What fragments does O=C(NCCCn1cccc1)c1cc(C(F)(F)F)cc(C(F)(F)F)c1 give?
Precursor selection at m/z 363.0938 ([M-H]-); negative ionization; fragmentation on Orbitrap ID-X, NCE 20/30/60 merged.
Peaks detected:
S [>30%]: m/z 213.0134	363.0918
M [5-30%]: m/z 193.0069	173.0007
W [<5%]: m/z 257.0033
